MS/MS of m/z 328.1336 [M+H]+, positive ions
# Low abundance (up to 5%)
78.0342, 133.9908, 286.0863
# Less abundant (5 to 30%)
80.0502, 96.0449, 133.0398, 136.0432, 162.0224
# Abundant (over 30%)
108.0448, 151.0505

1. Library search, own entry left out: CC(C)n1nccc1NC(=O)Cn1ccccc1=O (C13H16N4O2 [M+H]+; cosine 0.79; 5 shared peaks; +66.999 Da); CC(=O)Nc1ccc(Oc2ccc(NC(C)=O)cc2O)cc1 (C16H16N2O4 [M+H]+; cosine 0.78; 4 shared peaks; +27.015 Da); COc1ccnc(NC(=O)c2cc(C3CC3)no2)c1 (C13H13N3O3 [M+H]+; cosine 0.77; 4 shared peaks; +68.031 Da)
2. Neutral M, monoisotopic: 327.1253
3. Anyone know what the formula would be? C14H21N3O4S
4. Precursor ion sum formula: C14H22N3O4S+
5. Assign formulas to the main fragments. 151.0505 C7H7N2O2+, 136.0432 C4H10NO2S+, 133.0398 C7H5N2O+, 108.0448 C6H6NO+, 96.0449 C5H6NO+
6. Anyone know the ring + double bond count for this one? 6
7. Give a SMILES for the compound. C(=O)(NCc1ccc(OC(C)C)nc1)N1CCS(=O)(=O)CC1
8. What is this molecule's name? 1,1-dioxo-N-{[6-(propan-2-yloxy)pyridin-3-yl]methyl}-1lambda6-thiomorpholine-4-carboxamide
9. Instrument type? Bruker timsTOF Pro 2
10. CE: 40 eV
